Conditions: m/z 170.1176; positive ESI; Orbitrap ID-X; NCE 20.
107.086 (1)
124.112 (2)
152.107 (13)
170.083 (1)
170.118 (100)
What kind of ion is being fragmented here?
[M+H]+
Empirical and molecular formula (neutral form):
C9H15NO2
Which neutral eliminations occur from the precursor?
H2O (water) to 152.107
Annotated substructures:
carboxylic acid, secondary amine, pyrrolidine
Enter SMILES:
O=C(O)C1CCC2CCNC2C1
Compound:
octahydro-1H-indole-6-carboxylic acid
